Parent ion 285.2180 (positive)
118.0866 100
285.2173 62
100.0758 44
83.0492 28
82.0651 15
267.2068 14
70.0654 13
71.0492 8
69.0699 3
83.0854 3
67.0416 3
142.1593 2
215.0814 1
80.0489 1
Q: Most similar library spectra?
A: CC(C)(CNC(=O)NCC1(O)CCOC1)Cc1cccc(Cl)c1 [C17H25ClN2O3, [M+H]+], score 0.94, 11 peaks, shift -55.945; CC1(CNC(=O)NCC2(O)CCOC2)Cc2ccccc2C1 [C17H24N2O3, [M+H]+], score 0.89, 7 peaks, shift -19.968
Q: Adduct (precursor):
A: [M+H]+
Q: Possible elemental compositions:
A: C15H28N2O3 (+2.6 ppm), C15H28F4 (-7.0 ppm), C8H25FN8O2 (+8.0 ppm); 4 CHNOPSFCl formulas within 10 ppm
Q: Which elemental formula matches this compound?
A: C15H28N2O3
Q: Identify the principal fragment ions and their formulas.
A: 267.2068 C15H27N2O2+; 118.0866 C5H12NO2+; 100.0758 C5H10NO+; 83.0492 C5H7O+; 82.0651 C5H8N+; 71.0492 C4H7O+; 70.0654 C4H8N+; 69.0699 C5H9+
Q: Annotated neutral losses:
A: H2O (water) to 267.2068
Q: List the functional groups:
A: alcohol; urea
Q: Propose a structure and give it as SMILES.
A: CC1(CNC(=O)NCC2(O)CCOC2)CCCCCC1
Q: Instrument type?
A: Bruker timsTOF Pro 2
Q: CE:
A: 20/40/60 eV combined
Q: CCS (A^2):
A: 173.9
